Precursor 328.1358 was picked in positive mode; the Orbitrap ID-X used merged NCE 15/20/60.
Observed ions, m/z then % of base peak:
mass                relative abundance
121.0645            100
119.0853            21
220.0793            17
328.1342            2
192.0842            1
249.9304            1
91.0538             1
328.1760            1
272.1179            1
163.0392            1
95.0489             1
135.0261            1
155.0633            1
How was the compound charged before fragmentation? [M+H]+
What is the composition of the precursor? C19H22NO2S+
Which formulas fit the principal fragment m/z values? 220.0793 C12H14NOS+; 121.0645 C8H9O+; 119.0853 C9H11+
m/z 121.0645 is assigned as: C8H9O+
Candidate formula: C19H21NO2S
Unsaturation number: 10
Propose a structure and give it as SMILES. CCc1ccc(C2SCC(=O)N2Cc2ccc(OC)cc2)cc1
